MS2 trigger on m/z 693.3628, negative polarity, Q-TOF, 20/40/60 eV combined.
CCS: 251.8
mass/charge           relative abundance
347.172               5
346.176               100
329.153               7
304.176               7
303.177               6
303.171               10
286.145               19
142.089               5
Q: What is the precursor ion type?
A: [2M-H]-
Q: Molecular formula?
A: C18H25N3O4
Q: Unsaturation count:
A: 8
Q: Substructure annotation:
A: carboxylic acid, amide, urea, benzene ring, piperidine
Q: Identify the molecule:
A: 1-[3-(carbamoylamino)-3-(2-methylphenyl)propanoyl]-3-methylpiperidine-2-carboxylic acid
Q: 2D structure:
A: Cc1ccccc1C(CC(=O)N1CCCC(C)C1C(=O)O)NC(N)=O
